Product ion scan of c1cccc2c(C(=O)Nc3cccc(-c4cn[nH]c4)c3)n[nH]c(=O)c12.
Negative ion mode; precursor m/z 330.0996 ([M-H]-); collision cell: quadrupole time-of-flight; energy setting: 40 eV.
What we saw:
102.036 73 | 117.046 31 | 127.030 23 | 145.041 999 | 157.039 24 | 184.051 229
Collision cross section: 185.6
